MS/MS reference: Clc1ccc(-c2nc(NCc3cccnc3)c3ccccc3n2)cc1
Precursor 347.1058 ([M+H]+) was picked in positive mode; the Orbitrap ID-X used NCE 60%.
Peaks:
   Product m/z      intensity            ion
        65.038             18
        92.049            100         C6H6N+
       110.060              6
       118.052              2
       239.037              4     C14H8ClN2+
       256.064              3    C14H11ClN3+
       330.079              2    C20H13ClN3+
       347.106              3    C20H16ClN4+
